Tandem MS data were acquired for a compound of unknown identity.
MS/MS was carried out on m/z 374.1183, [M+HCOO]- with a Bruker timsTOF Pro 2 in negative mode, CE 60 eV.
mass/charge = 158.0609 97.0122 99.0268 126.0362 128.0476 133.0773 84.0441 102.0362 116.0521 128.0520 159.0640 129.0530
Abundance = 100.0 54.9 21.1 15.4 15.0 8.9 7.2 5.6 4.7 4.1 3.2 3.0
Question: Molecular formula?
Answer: C17H19N3O2S
Question: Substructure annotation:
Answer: lactam, urea, benzene ring, thiophene
Question: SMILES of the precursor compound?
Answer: Cc1ccsc1CNC(=O)NC1CC(=O)N(c2ccccc2)C1
